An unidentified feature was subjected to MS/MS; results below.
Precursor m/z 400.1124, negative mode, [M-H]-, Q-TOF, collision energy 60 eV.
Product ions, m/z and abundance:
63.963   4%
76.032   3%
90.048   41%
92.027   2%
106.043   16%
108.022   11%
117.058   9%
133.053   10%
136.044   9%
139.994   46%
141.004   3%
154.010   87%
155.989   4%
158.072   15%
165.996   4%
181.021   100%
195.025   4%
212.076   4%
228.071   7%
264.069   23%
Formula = C15H23N5O4S2
Groups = sulfonamide, benzene ring
Smiles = CCN(CC)S(=O)(=O)c1ccc(S(=O)(=O)NC(C)c2nncn2C)cc1
